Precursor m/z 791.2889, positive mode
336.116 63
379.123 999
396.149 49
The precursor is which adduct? [2M+H]+
Determine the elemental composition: C20H21N5O2S
What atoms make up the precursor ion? C40H43N10O4S2+
Which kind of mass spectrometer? Bruker timsTOF Pro 2
CE: 40 eV
CCS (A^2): 273.9
